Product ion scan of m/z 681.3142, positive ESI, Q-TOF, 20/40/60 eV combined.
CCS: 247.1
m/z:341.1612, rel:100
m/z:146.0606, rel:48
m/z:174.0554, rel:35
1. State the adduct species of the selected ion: [2M+H]+
2. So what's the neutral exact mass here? 340.1535
3. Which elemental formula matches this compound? C18H20N4O3
4. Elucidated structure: O=C(CN1Cc2ccccc2C1=O)NC1CCCC1Oc1cn[nH]c1
